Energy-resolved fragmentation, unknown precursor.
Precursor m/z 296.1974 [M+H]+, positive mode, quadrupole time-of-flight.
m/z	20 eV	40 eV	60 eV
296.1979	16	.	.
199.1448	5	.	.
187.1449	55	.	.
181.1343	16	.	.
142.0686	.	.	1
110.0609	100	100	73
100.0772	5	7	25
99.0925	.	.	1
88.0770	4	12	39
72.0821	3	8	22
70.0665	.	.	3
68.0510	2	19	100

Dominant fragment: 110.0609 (C6H8NO+) at low energy, 68.0510 (C4H6N+) at high energy.
Question: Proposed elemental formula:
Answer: C15H25N3O3
Question: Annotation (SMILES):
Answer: Cc1noc(C)c1CNC(C(=O)N1CCOCC1)C(C)C
